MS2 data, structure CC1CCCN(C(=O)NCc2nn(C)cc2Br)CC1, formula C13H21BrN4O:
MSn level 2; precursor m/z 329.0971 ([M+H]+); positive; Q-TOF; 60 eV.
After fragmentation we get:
172.971 100 C5H6BrN2+
84.082 40 C5H10N+
98.097 29 C6H12N+
114.128 23 C7H16N+
93.046 19 C5H5N2+
112.113 9 C7H14N+
95.086 8 C7H11+
82.067 6 C5H8N+
98.061 6 C5H8NO+
131.945 5
140.108 4 C8H14NO+
96.082 4 C6H10N+
155.009 3
145.961 3
84.046 3 C4H6NO+
83.087 2 C6H11+
97.102 2 C7H13+
CCS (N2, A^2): 169.8
